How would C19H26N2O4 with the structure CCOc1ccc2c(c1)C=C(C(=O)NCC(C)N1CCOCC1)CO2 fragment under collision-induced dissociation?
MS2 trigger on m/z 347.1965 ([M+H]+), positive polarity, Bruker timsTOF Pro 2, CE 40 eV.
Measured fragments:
# peak_mz, rel. int., annotation
203.0713, 100, C12H11O3+
175.0765, 43, C11H11O2+
260.1291, 29, C15H18NO3+
147.0452, 21, C9H7O2+
175.0400, 7, C10H7O3+
131.0502, 3, C9H7O+
128.1079, 2, C7H14NO+
215.0946, 2, C13H13NO2+
174.0565, 2, C10H8NO2+
159.0815, 2, C11H11O+
Ion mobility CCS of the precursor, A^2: 192.0
